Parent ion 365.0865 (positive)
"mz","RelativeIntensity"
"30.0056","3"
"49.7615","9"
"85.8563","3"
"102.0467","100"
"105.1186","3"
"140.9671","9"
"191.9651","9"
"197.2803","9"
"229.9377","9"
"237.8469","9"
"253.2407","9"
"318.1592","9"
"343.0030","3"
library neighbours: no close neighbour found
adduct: [M+H]+
formula: C17H21BrN2O2
smiles: CCN1CC(C(=O)NC2(c3cccc(Br)c3)CCC2)CC1=O
instrument: Bruker timsTOF Pro 2
collision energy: 60 eV
ccs: 178.1
